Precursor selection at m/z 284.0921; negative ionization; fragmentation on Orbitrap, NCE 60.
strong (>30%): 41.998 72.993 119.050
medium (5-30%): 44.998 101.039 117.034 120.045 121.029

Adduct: [M-H]-
Neutral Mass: 285.1001
Diagnostic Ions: 41.998 = cyanate
Formula: C16H15NO4
Rdbe: 10
Groups: carboxylic acid, amide, alcohol, benzene ring
Smiles: O=C(NC(c1ccccc1)C(O)C(=O)O)c1ccccc1
